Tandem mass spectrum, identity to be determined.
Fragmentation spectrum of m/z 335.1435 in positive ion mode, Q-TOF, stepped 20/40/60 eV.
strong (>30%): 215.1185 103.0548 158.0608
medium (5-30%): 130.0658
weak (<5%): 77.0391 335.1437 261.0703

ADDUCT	[M+H]+
FORMULA	C17H22N2O3S
SMILES	C=CCN(Cc1coc(-c2ccccc2)n1)S(=O)(=O)C(C)(C)C
